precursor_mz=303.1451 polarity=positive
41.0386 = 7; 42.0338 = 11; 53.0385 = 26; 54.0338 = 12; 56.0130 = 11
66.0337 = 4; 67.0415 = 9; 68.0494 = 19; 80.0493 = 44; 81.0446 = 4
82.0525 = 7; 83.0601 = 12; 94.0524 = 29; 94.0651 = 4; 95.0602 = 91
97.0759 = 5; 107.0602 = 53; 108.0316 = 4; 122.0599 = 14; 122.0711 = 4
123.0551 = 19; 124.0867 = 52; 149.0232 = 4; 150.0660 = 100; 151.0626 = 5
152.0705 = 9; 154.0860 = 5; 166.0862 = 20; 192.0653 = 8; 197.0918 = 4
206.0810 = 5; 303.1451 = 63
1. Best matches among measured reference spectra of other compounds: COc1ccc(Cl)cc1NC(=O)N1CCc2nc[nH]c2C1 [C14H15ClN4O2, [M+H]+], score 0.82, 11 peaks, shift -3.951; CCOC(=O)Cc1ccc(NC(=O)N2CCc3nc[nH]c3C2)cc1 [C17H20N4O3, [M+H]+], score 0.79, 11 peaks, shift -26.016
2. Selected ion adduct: [M+H]+
3. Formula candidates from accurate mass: C15H18N4O3 (-0.2 ppm), C7H20ClFN8O2 (-1.2 ppm), C11H22F3N2O2P (+2.4 ppm); 17 CHNOPSFCl formulas within 5 ppm
4. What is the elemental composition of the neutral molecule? C15H18N4O3
5. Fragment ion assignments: 150.0660 C7H8N3O+; 107.0602 C6H7N2+; 95.0602 C5H7N2+
6. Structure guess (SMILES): COc1ccc(NC(=O)N2CCc3nc[nH]c3C2)cc1OC
7. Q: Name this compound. N-(3,4-DIMETHOXYPHENYL)-1H,4H,5H,6H,7H-IMIDAZO[4,5-C]PYRIDINE-5-CARBOXAMIDE
8. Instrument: Orbitrap ID-X, MSn scans merged into one pseudo-MS2
9. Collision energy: NCE 20/30/40/60 merged
